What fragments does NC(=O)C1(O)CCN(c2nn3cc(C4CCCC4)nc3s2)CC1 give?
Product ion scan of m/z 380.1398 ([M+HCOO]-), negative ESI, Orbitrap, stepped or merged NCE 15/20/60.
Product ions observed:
41.998, 43 CNO-; 44.998, 85; 69.034, 179 C4H5O-; 71.050, 29 C4H7O-; 165.048, 136; 166.056, 29; 168.077, 56; 334.134, 1000 C15H20N5O2S-
